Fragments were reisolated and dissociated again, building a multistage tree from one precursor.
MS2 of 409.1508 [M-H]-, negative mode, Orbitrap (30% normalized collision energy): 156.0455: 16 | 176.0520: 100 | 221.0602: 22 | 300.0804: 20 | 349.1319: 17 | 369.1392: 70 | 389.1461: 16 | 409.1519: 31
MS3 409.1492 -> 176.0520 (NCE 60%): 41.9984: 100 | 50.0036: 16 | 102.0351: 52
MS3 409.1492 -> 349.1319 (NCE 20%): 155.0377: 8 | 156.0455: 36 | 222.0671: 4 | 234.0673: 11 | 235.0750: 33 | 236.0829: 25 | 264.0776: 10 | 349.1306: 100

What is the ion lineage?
C19H20F3N4O3- -(C9H13F2N3O2)-> C10H7FNO-
C19H20F3N4O3- -(F3H3)-> C19H17N4O3-
1. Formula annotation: C19H21F3N4O3
2. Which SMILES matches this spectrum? O=C(Nc1ccn(CC(=O)N2CCOCC2)n1)c1ccccc1CCC(F)(F)F
